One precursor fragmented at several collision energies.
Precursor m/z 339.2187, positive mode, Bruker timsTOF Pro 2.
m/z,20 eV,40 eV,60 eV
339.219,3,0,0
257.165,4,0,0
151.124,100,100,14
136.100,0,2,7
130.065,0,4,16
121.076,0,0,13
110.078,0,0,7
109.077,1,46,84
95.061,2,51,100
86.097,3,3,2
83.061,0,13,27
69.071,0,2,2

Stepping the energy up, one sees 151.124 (C9H15N2+) lose its lead to 95.061 (C5H7N2+).
How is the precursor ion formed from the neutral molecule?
[M+H]+
Assign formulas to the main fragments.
151.124 C9H15N2+; 130.065 C9H8N+; 95.061 C5H7N2+; 83.061 C4H7N2+
Formula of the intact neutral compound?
C20H26N4O
Top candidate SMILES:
Cn1cc(C(NC(=O)CCc2c[nH]c3ccccc23)C(C)(C)C)cn1
Compound:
N-[2,2-dimethyl-1-(1-methyl-1H-pyrazol-4-yl)propyl]-3-(1H-indol-3-yl)propanamide
